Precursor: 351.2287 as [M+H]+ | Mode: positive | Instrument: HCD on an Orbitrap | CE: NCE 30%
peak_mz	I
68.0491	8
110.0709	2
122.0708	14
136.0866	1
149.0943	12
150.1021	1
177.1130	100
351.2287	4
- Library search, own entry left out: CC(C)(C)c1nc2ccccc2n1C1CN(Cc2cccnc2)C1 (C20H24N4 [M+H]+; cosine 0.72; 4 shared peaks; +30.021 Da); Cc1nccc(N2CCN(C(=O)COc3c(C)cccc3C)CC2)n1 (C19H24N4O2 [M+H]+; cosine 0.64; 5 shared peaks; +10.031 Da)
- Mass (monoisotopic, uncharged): 350.2219
- Molecular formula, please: C20H26N6
- Annotated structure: N1(Cc2nnc3n2CCC3)CC(n2c(C(C)(C)C)nc3ccccc32)C1
